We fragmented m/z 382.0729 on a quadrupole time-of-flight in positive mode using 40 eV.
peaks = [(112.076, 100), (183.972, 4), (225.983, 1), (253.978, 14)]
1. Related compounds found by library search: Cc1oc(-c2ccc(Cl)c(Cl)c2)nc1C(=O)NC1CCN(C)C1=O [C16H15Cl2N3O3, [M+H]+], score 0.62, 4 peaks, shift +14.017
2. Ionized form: [M+H]+
3. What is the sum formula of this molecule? C17H17Cl2N3O3
4. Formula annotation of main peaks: 253.978 C11H6Cl2NO2+; 183.972 C8H4Cl2N+; 112.076 C6H10NO+
5. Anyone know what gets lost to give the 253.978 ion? C6H12N2O
6. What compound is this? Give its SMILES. Cc1oc(-c2ccc(Cl)c(Cl)c2)nc1C(=O)NC1CCN(C)C(=O)C1
7. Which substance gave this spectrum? 2-(3,4-dichlorophenyl)-5-methyl-N-(1-methyl-2-oxopiperidin-4-yl)-1,3-oxazole-4-carboxamide
